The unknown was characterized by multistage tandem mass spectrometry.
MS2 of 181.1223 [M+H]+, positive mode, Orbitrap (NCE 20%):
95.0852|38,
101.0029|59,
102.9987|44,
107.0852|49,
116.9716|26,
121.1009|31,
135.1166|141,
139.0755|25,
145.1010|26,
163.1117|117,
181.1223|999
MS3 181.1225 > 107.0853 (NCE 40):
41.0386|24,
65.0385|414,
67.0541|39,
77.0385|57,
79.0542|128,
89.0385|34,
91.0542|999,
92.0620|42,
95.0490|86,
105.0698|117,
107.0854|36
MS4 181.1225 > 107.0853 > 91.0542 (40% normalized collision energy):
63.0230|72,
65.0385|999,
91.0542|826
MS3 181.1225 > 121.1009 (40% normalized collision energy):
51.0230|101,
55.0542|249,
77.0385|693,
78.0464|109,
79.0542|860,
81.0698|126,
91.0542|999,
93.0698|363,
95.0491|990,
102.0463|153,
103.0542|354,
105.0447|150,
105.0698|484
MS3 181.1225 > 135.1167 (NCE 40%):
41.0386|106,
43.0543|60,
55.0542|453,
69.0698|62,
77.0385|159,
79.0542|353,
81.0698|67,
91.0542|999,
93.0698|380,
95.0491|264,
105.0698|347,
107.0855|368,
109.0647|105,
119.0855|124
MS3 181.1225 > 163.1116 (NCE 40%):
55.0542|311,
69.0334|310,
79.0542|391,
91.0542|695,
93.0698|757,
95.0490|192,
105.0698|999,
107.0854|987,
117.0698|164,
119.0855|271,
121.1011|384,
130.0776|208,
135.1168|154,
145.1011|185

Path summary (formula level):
C11H17O2+ -(C3H6O2)-> C8H11+ -(CH4)-> C7H7+
C11H17O2+ -(C2H4O2)-> C9H13+
C11H17O2+ -(CH2O2)-> C10H15+
C11H17O2+ -(H2O)-> C11H15O+
{"formula": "C11H16O2", "class": "Benzofurans", "np_class": "Terpenoids > Apocarotenoids", "smiles": "CC1(C)CCCC2(C)OC(=O)C=C12", "name": "Dihydroactinidiolide", "reported_from": "Nicotiana tabacum, Vitis vinifera, Centipeda minima and others"}
